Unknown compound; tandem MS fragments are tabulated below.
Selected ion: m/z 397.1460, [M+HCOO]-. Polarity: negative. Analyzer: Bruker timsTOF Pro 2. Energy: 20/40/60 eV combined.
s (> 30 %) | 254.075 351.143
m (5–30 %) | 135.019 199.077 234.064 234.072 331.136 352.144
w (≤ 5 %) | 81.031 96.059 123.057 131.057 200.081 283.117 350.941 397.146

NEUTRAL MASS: 352.1482
PRECURSOR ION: C16H22FN6O3S-
FRAGMENTS: 351.143 C15H20FN6OS-
FORMULA: C15H21FN6OS
SMILES: Cc1nc(CN2CC(F)CC2CNC(=O)Nc2cnn(C)c2)cs1
